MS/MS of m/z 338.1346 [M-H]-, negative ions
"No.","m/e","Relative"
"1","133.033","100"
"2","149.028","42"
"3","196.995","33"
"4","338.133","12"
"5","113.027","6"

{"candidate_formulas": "C16H22FN3O2S (+0.6 ppm), C24H18FN (-1.3 ppm), C11H23ClFN7S (+3.1 ppm), C16H17N7O2 (-7.4 ppm), C18H20F3NO2 (-8.1 ppm); 48 CHNOPSFCl formulas within 10 ppm", "formula": "C16H22FN3O2S", "groups": "tertiary amine; sulfonamide; benzene ring; indole; pyrrolidine; aryl fluoride", "smiles": "CCN(C)CC1CCN(S(=O)(=O)c2c[nH]c3cccc(F)c23)C1", "instrument": "Bruker timsTOF Pro 2", "collision_energy": "40 eV", "ccs": "172.3"}
